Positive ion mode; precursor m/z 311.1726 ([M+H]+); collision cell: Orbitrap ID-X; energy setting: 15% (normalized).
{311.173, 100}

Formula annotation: C15H18N8
